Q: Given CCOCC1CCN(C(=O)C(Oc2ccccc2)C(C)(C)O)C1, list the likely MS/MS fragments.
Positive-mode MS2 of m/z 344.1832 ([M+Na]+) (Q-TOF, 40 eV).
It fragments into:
(115.0531,7) | (140.0721,12) C7H10NO2+ | (150.0749,11) | (152.1057,18) C7H15NNaO+ | (153.0914,6) C9H13O2+ | (174.0937,8) C11H12NO+ | (179.0958,15) C10H13NO2+ | (188.1047,20) C10H15NNaO+ | (190.1207,6) C10H17NNaO+ | (204.0993,12) | (234.1473,100) C12H21NNaO2+ | (344.1816,18)
Ion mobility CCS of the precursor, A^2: 182.8
